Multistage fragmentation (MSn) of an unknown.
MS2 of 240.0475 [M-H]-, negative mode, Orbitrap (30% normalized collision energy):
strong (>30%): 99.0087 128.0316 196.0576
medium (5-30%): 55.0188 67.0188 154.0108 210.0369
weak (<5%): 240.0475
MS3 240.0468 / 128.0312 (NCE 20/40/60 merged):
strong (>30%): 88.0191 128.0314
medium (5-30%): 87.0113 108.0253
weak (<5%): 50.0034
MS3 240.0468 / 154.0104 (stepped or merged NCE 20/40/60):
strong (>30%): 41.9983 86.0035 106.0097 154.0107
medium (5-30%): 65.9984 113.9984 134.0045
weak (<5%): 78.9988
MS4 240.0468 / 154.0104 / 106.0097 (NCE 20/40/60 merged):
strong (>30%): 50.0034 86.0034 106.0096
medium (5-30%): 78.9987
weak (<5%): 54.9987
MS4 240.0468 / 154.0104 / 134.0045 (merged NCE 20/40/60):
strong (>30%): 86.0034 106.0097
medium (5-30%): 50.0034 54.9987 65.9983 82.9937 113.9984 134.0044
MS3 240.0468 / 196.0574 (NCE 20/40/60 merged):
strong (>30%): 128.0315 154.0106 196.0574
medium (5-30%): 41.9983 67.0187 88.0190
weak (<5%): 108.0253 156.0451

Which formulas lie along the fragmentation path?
C11H8F2NO3-, minus C5H4O3 gives C6H4F2N-
C11H8F2NO3-, minus CO2 gives C10H8F2NO-
Q: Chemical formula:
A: C11H9F2NO3
Q: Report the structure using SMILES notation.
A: O=C(O)C1CC(=O)N(c2ccc(F)c(F)c2)C1
Q: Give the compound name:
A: 1-(3,4-difluorophenyl)-5-oxopyrrolidine-3-carboxylic acid
